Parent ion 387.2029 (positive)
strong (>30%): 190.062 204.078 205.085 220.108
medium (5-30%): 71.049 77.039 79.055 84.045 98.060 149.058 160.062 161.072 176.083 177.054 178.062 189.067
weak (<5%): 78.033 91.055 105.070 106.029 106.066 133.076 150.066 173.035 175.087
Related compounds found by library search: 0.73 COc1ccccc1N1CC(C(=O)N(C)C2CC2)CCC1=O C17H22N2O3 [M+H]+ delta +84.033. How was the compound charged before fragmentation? [M+H]+. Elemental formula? C20H26N4O4. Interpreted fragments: 220.108 C11H14N3O2+, 204.078 C10H10N3O2+, 190.062 C9H8N3O2+. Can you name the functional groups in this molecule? amide; lactam; pyridine. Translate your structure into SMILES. Cc1noc2nc(C(C)C)cc(C(=O)NC3CCC(=O)NC3C3CCCO3)c12. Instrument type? Bruker timsTOF Pro 2. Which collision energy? 60 eV. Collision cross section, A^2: 198.9.
